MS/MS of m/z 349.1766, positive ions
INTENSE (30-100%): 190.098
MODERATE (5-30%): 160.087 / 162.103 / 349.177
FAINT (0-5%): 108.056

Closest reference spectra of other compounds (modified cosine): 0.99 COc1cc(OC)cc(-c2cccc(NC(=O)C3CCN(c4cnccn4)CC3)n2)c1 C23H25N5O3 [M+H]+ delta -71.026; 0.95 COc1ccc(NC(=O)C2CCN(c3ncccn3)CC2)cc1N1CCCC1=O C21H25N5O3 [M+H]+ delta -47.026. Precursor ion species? [M+H]+. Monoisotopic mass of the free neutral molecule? 348.1699. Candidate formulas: C19H28N2S2 (-0.2 ppm), C11H21F5N6O (-1.1 ppm), C19H20N6O (-1.5 ppm), C21H23F3O (-2.2 ppm); 27 CHNOPSFCl formulas within 5 ppm. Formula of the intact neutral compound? C19H20N6O. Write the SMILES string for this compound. O=C(Nc1ccc(-c2cnc[nH]2)cc1)C1CCN(c2cnccn2)CC1. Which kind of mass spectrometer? Orbitrap ID-X. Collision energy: NCE 20%.
